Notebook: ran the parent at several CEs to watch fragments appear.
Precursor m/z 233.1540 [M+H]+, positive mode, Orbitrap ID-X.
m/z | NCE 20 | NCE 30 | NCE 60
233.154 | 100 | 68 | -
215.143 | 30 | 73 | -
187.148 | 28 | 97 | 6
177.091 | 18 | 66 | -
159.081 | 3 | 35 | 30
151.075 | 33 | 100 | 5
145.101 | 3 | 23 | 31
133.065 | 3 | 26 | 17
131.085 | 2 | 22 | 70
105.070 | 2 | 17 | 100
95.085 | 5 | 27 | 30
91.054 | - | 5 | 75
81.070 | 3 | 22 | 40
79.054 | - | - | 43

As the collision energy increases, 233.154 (C15H21O2+) gives way to 105.070 (C8H9+) as the dominant ion.
Fragment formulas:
215.143 C15H19O+; 187.148 C14H19+; 177.091 C11H13O2+; 159.081 C11H11O+; 151.075 C9H11O2+; 145.101 C11H13+; 133.065 C9H9O+; 131.085 C10H11+
Q: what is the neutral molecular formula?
C15H20O2
Is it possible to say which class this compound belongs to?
Lipids and lipid-like molecules > Prenol lipids > Terpene lactones
Which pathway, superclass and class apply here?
Terpenoids > Sesquiterpenoids
Assigned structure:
C=C1CCCC2(C)CC3OC(=O)C(C)=C3CC12
Name:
Atractylenolide II
Reported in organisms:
Atractylodes macrocephala, Atractylodes lancea, Chloranthus spicatus, among others
